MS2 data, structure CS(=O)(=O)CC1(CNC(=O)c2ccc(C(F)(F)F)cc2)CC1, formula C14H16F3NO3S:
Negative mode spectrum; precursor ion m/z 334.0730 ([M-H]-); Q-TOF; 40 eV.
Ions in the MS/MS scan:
s, 30-100%: [78.987 [CH3O2S-]]
m, 5-30%: [63.963 [O2S-], 145.027 [C7H4F3-]]
Ion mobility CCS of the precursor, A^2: 173.0
